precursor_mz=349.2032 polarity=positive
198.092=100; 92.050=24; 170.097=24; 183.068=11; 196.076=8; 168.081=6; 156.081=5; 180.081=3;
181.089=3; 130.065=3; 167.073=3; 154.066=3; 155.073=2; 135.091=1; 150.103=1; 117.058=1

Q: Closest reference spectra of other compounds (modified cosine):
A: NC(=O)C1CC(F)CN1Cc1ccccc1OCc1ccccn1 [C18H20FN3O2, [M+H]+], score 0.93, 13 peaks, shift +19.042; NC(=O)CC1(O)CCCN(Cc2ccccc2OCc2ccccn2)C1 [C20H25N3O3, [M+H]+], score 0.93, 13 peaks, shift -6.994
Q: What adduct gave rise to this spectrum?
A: [M+H]+
Q: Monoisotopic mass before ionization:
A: 348.1950
Q: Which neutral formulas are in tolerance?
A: C21H24N4O (+2.6 ppm), C11H25FN10S (-2.6 ppm), C15H26F2N4O3 (-3.9 ppm), C13H28N6O3S (+4.5 ppm), C18H34ClO2P (-7.4 ppm); 32 CHNOPSFCl formulas within 10 ppm
Q: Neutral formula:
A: C21H24N4O
Q: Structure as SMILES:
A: Cn1cc(C2CCCN2Cc2ccccc2OCc2ccccn2)cn1
Q: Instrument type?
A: Bruker timsTOF Pro 2
Q: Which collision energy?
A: 40 eV
Q: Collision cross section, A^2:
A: 175.8
